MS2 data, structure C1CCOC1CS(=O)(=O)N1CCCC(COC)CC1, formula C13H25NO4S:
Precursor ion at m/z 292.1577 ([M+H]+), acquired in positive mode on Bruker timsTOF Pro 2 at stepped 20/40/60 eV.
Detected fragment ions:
82.0652:7.5 <C5H8N+>
85.0649:33.9 <C5H9O+>
95.0859:9.8 <C7H11+>
110.0968:11.9 <C7H12N+>
111.1044:9.0 <C7H13N+>
112.1126:100.0 <C7H14N+>
176.0746:7.8 <C7H14NO2S+>
178.0542:7.5 <C6H12NO3S+>
190.0905:13.6 <C8H16NO2S+>
196.1702:78.6
260.1325:90.7 <C12H22NO3S+>
292.1588:13.9 <C13H26NO4S+>
Ion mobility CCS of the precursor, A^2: 159.7
